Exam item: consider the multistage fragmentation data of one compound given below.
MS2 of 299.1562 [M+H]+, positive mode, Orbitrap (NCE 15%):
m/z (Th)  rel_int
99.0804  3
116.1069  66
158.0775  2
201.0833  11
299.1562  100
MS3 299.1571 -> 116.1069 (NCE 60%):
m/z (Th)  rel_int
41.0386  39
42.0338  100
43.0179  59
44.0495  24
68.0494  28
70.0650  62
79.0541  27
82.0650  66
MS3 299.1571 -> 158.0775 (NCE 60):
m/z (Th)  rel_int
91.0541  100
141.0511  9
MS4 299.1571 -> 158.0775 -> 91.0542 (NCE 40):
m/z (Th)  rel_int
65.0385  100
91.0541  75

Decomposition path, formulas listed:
C15H21F2N2O2+ -(C9H7F2NO)-> C6H14NO+
C15H21F2N2O2+ -(C7H11NO2)-> C8H10F2N+ -(CH3F2N)-> C7H7+
formula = C15H20F2N2O2
smiles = CC1(C)OCCC1NC(=O)NCc1ccc(C(F)F)cc1
